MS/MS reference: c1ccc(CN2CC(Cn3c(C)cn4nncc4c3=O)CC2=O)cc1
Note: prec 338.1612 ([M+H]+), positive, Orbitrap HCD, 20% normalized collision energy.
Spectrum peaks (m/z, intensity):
{"peaks": [[338.1606, 32, "C18H20N5O2+"], [310.1555, 10], [186.0913, 100, "C12H12NO+"], [165.1022, 2], [137.0708, 5], [91.0540, 49, "C7H7+"]]}
